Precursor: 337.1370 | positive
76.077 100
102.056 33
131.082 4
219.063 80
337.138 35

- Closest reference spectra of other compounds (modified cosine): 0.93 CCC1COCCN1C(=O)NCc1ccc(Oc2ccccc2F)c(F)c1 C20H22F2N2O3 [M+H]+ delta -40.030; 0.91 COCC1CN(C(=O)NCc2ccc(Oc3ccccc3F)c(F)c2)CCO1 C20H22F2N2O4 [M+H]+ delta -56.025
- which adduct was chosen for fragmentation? [M+H]+
- Top-ranked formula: C17H18F2N2O3
- Please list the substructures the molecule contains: alcohol; urea; benzene ring; aryl fluoride
- Structure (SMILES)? c1(F)ccccc1Oc1ccc(CNC(=O)N(C)CCO)cc1F
- Which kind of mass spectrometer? Bruker timsTOF Pro 2
- CE: 20 eV
- CCS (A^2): 184.8
